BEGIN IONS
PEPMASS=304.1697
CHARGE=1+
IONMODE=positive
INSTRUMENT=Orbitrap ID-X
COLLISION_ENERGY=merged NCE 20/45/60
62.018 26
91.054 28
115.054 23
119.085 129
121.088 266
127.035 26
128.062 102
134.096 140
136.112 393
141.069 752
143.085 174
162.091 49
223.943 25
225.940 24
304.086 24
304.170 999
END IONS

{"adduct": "[M+H]+", "fragments": "141.069 C11H9+, 136.112 C9H14N+, 121.088 C8H11N+", "formula": "C21H21NO", "rdbe": "12", "groups": "amide, benzene ring", "smiles": "c1ccc(CC(=O)Nc2c(C)cc(C)cc2C)c2ccccc12"}
